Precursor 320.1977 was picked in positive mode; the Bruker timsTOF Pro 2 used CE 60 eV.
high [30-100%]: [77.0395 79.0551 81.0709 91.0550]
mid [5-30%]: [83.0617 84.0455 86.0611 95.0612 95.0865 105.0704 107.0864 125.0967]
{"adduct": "[M+H]+", "formula": "C17H25N3O3", "fragments": "91.0550 C7H7+, 83.0617 C4H7N2+, 81.0709 C6H9+, 79.0551 C6H7+, 77.0395 C6H5+", "groups": "amide", "smiles": "C(CCc1nc(C2CC2)no1)C(=O)NC1CCCC2OCCC12"}
